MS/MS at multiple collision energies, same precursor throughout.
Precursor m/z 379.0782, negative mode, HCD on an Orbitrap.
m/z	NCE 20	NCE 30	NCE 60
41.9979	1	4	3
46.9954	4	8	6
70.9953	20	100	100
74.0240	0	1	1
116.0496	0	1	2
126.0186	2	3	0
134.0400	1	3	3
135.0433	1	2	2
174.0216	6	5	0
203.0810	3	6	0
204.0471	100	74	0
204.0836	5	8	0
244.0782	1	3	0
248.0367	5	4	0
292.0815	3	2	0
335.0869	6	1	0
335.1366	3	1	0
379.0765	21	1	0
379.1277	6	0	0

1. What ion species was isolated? [M-H]-
2. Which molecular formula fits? C17H20N2O4S2
3. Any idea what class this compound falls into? Carboxylic acids and derivatives / Amino acids, peptides, and analogues
4. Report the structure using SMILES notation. COc1cccc(-c2nc(C)c(C(=O)NC(CCSC)C(=O)O)s2)c1
